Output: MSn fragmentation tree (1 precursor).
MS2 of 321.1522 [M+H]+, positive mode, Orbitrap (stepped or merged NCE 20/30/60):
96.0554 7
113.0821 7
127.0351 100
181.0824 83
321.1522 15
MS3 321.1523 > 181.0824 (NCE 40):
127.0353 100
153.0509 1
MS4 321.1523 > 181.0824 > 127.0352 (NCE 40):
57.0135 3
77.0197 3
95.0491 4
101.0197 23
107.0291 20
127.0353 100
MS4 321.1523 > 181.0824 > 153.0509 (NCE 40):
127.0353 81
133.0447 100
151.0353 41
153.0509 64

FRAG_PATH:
C16H19F2N4O+ -(C5H8N4O)-> C11H11F2+ -(C4H6)-> C7H5F2+
C16H19F2N4O+ -(C5H8N4O)-> C11H11F2+ -(C2H4)-> C9H7F2+
{"formula": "C16H18F2N4O", "smiles": "CC(NC(=O)C1(c2ccc(F)cc2F)CCCC1)c1ncn[nH]1"}
